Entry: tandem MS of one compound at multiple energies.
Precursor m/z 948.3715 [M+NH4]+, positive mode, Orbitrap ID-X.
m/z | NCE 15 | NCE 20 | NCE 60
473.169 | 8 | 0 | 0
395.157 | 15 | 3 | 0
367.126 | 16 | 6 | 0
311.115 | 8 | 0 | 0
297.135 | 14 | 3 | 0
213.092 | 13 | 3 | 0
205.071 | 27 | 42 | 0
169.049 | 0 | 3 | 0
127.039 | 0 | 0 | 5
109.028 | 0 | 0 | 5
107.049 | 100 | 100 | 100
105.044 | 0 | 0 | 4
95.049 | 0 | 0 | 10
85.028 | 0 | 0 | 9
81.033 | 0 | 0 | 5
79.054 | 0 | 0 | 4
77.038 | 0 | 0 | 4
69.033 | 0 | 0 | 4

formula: C42H58O23
class: Organic oxygen compounds / Organooxygen compounds
smiles: CC(=O)OCC1OC(OC(CC(=O)OCc2ccc(OC3OC(CO)C(O)C(O)C3O)cc2)(CC(C)C)C(=O)OCc2ccc(OC3OC(CO)C(O)C(O)C3O)cc2)C(O)C(O)C1O
name: Gymnoside III
main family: Orchidaceae
